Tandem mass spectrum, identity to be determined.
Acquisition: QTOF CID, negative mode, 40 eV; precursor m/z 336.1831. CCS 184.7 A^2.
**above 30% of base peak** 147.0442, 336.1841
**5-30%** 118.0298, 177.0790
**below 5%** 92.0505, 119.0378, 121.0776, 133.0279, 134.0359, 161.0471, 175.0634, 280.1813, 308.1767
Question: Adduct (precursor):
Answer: [M-H]-
Question: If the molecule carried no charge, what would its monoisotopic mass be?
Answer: 337.1903
Question: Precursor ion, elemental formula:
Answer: C19H22N5O-
Question: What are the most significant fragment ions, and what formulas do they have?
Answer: 177.0790 C8H9N4O-, 175.0634 C8H7N4O-, 161.0471 C7H5N4O-, 147.0442 C7H5N3O-, 133.0279 C6H3N3O-
Question: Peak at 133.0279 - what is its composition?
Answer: C6H3N3O-
Question: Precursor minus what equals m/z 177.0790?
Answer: C11H13N
Question: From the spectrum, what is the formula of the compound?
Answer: C19H23N5O
Question: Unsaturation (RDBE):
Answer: 11
Question: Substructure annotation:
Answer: tertiary amine, aniline nitrogen, benzene ring, piperidine, pyrazole, pyrimidine
Question: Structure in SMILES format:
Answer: CN(Cc1cc(=O)n2nccc2[nH]1)C1CCCN(c2ccccc2)C1
